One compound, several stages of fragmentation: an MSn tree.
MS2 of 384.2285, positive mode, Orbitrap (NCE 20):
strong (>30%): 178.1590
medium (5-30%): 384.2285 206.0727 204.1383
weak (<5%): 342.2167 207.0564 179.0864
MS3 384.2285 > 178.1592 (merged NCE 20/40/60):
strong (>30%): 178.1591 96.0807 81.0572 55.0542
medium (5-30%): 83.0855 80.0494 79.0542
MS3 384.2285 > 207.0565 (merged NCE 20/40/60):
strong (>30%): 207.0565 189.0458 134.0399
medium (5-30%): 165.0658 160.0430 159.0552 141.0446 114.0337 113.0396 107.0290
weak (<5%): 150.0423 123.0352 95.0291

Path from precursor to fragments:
C22H30N3O3+ -(C10H10N2O3)-> C12H20N+
ADDUCT	[M+H]+
FORMULA	C22H29N3O3
SMILES	COc1cc(NC(=O)c2cc(C)n(C3CCCCC3)c2C)ccc1NC(C)=O
